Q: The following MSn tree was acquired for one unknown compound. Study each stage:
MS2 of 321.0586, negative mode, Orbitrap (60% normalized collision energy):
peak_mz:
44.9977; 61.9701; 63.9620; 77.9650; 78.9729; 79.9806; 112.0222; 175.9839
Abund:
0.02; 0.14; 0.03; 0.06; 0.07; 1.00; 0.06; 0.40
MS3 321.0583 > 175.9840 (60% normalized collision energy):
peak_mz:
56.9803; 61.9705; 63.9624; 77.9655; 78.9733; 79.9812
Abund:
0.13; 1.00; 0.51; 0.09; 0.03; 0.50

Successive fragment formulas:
C11H17N2O5S2- -(C6H11NO3)-> C5H6NO2S2-
1. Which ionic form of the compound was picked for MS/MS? [M+HCOO]-
2. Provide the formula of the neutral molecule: C10H16N2O3S2
3. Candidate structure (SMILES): CCC(C)NC(=O)c1cc(S(N)(=O)=O)c(C)s1
